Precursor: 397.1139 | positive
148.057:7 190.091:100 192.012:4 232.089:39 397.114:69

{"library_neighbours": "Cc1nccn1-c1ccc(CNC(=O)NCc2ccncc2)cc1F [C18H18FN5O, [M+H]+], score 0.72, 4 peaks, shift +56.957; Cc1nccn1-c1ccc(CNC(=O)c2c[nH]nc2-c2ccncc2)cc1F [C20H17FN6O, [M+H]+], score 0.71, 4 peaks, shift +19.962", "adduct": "[M+H]+", "formula": "C20H17FN4O2S", "groups": "amide, benzene ring, thiophene, imidazole, aryl fluoride", "smiles": "c1c(CNC(=O)c2nc(-c3cccs3)oc2C)ccc(-n2ccnc2C)c1F", "instrument": "Bruker timsTOF Pro 2", "collision_energy": "40 eV", "ccs": "207.2"}
